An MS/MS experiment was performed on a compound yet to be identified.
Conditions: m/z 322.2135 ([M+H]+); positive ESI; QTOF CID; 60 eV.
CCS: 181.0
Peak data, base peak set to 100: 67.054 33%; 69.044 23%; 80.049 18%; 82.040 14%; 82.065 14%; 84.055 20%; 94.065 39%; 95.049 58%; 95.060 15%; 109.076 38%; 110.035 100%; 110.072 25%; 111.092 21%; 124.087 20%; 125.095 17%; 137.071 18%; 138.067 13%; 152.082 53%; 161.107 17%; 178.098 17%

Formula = C17H27N3O3
Smiles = CC(C)Cn1ncc(NC(=O)C2(C(=O)O)CCCC2)c1C(C)C
